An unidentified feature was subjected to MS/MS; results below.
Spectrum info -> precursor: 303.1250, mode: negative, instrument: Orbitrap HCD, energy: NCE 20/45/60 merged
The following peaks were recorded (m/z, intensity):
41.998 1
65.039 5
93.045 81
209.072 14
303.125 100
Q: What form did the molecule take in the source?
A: [M-H]-
Q: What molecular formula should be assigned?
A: C18H16N4O
Q: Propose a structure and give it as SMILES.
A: Cc1nnccc1C(=O)Nc1ccc(Cc2ccncc2)cc1
